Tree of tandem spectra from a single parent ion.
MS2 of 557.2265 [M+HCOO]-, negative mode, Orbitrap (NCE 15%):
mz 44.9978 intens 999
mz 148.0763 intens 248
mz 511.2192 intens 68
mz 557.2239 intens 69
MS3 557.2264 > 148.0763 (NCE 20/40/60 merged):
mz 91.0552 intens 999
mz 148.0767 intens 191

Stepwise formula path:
C30H32F3N2O5- -(C21H22F3NO4)-> C9H10NO-
FORMULA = C29H31F3N2O3
SMILES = c1(C(C(=O)NC)N2CCc3cc(OC)c(OC)cc3C2CCc2ccc(C(F)(F)F)cc2)ccccc1
NAME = Almorexant
